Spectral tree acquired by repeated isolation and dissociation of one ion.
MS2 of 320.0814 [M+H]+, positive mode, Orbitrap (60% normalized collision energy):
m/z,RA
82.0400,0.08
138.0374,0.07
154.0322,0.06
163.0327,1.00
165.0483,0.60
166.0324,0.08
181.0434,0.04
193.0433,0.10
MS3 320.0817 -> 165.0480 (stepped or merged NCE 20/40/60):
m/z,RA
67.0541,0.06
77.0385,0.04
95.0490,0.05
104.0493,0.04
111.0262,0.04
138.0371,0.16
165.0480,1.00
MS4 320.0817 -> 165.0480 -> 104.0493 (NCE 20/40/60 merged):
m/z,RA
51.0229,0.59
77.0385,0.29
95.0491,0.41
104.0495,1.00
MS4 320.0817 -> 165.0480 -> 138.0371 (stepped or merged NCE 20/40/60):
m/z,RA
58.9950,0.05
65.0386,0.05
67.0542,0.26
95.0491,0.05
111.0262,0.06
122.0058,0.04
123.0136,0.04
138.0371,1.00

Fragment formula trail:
C13H14N5O3S+ -(C5H5N3O3)-> C8H9N2S+ -(CH3NS)-> C7H6N+
C13H14N5O3S+ -(C5H5N3O3)-> C8H9N2S+ -(CHN)-> C7H8NS+
Based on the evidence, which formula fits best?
C13H13N5O3S
Annotation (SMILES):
Cc1noc(NC(=O)Cn2cnc3sc(C)c(C)c3c2=O)n1
State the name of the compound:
2-{5,6-dimethyl-4-oxo-3H,4H-thieno[2,3-d]pyrimidin-3-yl}-N-(3-methyl-1,2,4-oxadiazol-5-yl)acetamide
